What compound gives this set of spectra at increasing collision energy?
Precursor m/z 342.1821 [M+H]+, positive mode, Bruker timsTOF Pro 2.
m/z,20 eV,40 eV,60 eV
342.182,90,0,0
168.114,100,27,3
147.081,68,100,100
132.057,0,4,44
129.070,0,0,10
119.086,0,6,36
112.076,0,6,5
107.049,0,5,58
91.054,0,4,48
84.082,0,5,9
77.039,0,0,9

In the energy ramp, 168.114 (C8H14N3O+) starts as the base peak and 147.081 (C10H11O+) ends as it.
1. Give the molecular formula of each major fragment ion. 168.114 C8H14N3O+, 147.081 C10H11O+, 132.057 C7H6N3+, 119.086 C9H11+, 107.049 C7H7O+, 91.054 C7H7+
2. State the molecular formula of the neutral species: C19H23N3O3
3. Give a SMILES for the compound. C(=O)(C1CCCc2c(O)cccc21)N1CCC(c2nc(C)no2)CC1
